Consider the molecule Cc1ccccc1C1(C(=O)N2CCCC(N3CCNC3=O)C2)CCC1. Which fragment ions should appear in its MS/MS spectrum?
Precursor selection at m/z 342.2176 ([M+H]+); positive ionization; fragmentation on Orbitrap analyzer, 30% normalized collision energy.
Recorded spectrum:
Major, over 30%: 145.1011 / 170.1288
Moderate, 5 to 30%: 117.0697
Minor, up to 5%: 84.0806 / 342.2176
